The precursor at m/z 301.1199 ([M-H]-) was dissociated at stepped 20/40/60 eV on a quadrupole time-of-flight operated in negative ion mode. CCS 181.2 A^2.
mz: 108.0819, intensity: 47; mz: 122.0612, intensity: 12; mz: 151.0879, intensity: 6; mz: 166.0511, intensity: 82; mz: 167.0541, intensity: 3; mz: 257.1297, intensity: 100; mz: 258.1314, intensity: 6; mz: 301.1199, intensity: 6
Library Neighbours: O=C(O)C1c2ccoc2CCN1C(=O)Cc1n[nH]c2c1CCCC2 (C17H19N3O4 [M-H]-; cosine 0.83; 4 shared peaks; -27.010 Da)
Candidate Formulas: C16H24ClFS (+0.2 ppm), C16H18N2O4 (+1.7 ppm), C16H21ClF2O (+7.5 ppm), C13H22N2O4S (-9.4 ppm), C14H17F3N2O2 (+9.8 ppm); 41 CHNOPSFCl formulas within 10 ppm
Formula: C16H18N2O4
Fragments: 257.1297 C15H17N2O2-, 166.0511 C8H8NO3-, 151.0879 C8H11N2O-, 122.0612 C7H8NO-, 108.0819 C7H10N-
Neutral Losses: CO2 (carbon dioxide) to 257.1297
Groups: carboxylic acid, amide, furan
Smiles: CC(C)c1[nH]ccc1C(=O)N1CCc2occc2C1C(=O)O
